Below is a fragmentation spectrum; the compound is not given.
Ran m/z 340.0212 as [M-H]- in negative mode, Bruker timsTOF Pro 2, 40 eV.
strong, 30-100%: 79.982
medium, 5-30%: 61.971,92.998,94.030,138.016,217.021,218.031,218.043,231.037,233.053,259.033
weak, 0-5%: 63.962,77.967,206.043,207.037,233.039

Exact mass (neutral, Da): 341.0282. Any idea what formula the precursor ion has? C13H8F2N3O4S-. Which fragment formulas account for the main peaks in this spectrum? 259.033 C13H5F2N2O2-; 233.053 C12H7F2N2O-; 231.037 C12H5F2N2O-; 217.021 C11H3F2N2O-; 207.037 C13H4FN2-; 79.982 H2NO2S-; 63.962 O2S-; 61.971 NOS-. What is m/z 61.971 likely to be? NOS-. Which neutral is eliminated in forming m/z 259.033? H3NO2S. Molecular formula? C13H9F2N3O4S. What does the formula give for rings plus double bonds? 10. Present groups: sulfonamide; benzene ring; furan; aryl fluoride. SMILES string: Cc1oc(-c2nc(-c3ccc(F)c(F)c3)no2)cc1S(N)(=O)=O.
